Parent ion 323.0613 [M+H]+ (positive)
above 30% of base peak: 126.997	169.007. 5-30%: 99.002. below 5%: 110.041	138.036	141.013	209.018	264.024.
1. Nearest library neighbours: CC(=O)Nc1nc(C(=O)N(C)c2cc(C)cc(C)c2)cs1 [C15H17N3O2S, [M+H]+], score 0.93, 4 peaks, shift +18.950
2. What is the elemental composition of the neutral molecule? C13H11FN4O3S
3. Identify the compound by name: N-(3-carbamoyl-4-fluorophenyl)-2-acetamido-1,3-thiazole-4-carboxamide
4. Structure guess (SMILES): CC(=O)Nc1nc(C(=O)Nc2ccc(F)c(C(N)=O)c2)cs1
5. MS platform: Bruker timsTOF Pro 2
6. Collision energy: 40 eV
7. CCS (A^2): 181.8
